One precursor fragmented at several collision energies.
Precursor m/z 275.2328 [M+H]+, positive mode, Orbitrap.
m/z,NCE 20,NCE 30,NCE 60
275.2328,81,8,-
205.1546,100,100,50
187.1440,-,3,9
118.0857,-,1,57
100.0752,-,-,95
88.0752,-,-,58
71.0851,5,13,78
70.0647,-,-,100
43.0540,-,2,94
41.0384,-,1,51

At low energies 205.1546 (C9H21N2O3+) dominates the spectrum; 70.0647 (C4H8N+) does so at high energies.
- Which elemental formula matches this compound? C14H30N2O3
- Candidate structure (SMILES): CCC(C)(C)OCC(O)CN1CCN(CCO)CC1
